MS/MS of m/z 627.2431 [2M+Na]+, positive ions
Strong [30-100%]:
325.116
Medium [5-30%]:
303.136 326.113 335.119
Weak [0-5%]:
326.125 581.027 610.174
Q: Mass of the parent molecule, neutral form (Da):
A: 302.1267
Q: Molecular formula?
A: C16H18N2O4
Q: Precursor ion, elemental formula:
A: C32H36N4NaO8+
Q: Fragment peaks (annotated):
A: 325.116 C16H18N2NaO4+
Q: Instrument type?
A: Bruker timsTOF Pro 2
Q: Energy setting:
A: 20 eV
Q: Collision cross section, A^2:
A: 220.9
